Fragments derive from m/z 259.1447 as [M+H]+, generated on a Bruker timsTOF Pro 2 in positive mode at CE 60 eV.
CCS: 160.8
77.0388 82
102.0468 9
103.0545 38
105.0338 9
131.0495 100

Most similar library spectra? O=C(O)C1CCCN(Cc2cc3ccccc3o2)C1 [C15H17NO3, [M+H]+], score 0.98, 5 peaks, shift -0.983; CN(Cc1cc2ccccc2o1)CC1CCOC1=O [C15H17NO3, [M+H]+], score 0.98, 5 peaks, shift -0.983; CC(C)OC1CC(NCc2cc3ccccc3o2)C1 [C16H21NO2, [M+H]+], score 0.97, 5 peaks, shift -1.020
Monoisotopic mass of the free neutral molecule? 258.1368
Which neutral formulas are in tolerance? C8H18N8S (-0.3 ppm), C7H20ClFN6O (+1.2 ppm), C15H18N2O2 (+2.3 ppm), C10H18F4N2O (+7.4 ppm); 13 CHNOPSFCl formulas within 10 ppm
Proposed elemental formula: C15H18N2O2
Proposed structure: CC1CN(Cc2cc3ccccc3o2)CC1C(N)=O
